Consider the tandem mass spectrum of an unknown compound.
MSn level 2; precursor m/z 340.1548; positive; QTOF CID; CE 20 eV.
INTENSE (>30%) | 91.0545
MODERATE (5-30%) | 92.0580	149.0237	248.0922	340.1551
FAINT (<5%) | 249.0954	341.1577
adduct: [M+H]+
neutral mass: 339.1471
precursor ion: C20H22NO4+
fragments: 248.0922 C13H14NO4+; 149.0237 C8H5O3+; 91.0545 C7H7+
neutral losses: C7H8 (toluene) to 248.0922
diagnostic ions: 91.0545 = benzyl/tropylium
formula: C20H21NO4
rdbe: 11
groups: carboxylic acid; amide; benzene ring; pyrrolidine
smiles: O=C(O)c1ccc(C(=O)N2CCC(COCc3ccccc3)C2)cc1
name: 4-{3-[(benzyloxy)methyl]pyrrolidine-1-carbonyl}benzoic acid
